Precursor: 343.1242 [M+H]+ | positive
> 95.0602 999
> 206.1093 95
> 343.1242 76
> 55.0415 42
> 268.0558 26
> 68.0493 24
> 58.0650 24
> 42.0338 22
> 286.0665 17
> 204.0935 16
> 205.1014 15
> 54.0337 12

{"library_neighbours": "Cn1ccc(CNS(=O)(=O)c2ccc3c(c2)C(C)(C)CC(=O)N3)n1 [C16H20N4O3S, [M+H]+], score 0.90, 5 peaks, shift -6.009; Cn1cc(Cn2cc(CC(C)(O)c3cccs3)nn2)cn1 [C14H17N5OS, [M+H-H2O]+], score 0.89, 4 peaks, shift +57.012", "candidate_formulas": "C24H19Cl (-1.8 ppm), C14H19FN4O3S (+2.1 ppm), C13H24ClFN2O3S (-3.2 ppm); 38 CHNOPSFCl formulas within 5 ppm", "formula": "C14H19FN4O3S", "smiles": "CC(CO)NS(=O)(=O)c1cc(F)ccc1NCc1ccn(C)n1", "instrument": "Orbitrap ID-X", "collision_energy": "NCE 15/20/30/60 merged"}
